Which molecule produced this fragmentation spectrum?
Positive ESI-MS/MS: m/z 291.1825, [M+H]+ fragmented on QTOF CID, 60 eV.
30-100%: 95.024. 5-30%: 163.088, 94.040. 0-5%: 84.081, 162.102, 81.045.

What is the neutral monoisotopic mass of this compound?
290.1743
Formula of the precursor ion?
C15H23N4O2+
So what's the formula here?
C15H22N4O2
Number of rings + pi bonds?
7
What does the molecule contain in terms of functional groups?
amide, lactam, pyrazole
What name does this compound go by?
4-(1-cyclopentyl-1H-pyrazole-3-carbonyl)-3-methyl-1,4-diazepan-2-one
Which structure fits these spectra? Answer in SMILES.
CC1C(=O)NCCCN1C(=O)c1ccn(C2CCCC2)n1
